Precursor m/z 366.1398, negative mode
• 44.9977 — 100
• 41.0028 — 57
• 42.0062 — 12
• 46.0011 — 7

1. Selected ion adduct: [M+Cl]-
2. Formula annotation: C15H23F2N3O3
3. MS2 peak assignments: 41.0028 C2HO-
4. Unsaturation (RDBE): 5
5. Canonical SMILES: CNC(=O)C12CCOCC1CN(C(=O)NC1CCC(F)(F)C1)C2
6. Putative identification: rac-(3aR,7aR)-N2-(3,3-difluorocyclopentyl)-N7a-methyl-octahydropyrano[3,4-c]pyrrole-2,7a-dicarboxamide
7. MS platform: Orbitrap ID-X
8. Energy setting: 60% (normalized)
